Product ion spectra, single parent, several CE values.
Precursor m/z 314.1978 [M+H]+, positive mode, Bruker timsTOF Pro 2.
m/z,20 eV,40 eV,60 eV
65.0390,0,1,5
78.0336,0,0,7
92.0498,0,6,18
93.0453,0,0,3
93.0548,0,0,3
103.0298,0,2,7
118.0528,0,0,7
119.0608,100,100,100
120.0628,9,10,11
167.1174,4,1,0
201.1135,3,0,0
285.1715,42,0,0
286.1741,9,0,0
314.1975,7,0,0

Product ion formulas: 285.1715 C16H21N4O+; 119.0608 C7H7N2+; 92.0498 C6H6N+. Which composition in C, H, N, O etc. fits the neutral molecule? C17H23N5O. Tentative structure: Cn1cc(CNCC2CCCOC2c2ccnn2C)cc1C#N.
